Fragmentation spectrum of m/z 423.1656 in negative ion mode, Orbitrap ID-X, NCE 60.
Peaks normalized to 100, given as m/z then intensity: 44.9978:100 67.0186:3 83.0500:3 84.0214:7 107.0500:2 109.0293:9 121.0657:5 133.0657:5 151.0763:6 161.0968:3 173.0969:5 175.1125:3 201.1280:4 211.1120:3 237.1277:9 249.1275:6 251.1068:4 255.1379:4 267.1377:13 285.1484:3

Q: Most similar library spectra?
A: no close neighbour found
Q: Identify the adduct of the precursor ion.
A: [M+HCOO]-
Q: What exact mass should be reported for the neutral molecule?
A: 378.1679
Q: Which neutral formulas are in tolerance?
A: C21H25ClF2N2 (-0.1 ppm), C20H26O7 (-1.2 ppm), C10H28Cl2N8O3 (+3.3 ppm), C16H28ClFN4OS (+4.7 ppm), C21H22N4O3 (-4.7 ppm); 44 CHNOPSFCl formulas within 5 ppm
Q: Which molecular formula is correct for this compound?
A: C20H26O7
Q: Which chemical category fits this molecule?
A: Gamma butyrolactones
Q: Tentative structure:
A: CC1CC2OCC3(O)CCC(O)C(C14CC(c1ccoc1)OC4=O)C23CO
Q: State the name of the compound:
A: challenge-201
